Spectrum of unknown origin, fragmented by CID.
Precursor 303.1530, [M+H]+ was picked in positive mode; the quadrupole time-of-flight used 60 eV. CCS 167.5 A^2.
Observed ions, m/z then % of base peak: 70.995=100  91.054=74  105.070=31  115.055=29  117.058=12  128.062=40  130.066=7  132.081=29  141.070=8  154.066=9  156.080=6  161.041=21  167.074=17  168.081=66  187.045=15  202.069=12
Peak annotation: 202.069 C12H12NS+; 187.045 C11H9NS+; 105.070 C8H9+; 91.054 C7H7+
Which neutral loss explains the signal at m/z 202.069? C5H11NO
Which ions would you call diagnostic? 91.054 = benzyl/tropylium
Neutral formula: C17H22N2OS
Number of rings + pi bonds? 8
Which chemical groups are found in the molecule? secondary amine, benzene ring, thiazole
Any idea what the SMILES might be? c1ccc(CCc2nc(CNC3CCOCC3)cs2)cc1
Name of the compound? N-{[2-(2-phenylethyl)-1,3-thiazol-4-yl]methyl}oxan-4-amine
